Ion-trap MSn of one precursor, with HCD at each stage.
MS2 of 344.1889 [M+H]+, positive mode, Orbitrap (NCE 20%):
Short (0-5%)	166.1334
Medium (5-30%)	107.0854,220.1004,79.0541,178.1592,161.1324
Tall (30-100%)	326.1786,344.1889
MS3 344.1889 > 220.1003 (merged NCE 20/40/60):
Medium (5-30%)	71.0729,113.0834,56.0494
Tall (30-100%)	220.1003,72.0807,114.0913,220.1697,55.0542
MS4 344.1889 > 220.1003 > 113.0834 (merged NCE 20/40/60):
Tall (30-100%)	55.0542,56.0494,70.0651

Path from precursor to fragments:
C17H30NO4S+ -(C8H12O)-> C9H18NO3S+ -(C3H7O2S)-> C6H11NO+
Which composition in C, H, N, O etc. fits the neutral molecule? C17H29NO4S. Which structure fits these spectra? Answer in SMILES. CC(C)S(=O)(=O)CC(=O)N1CC(C)(C)OC2(CC3CCC2C3)C1.
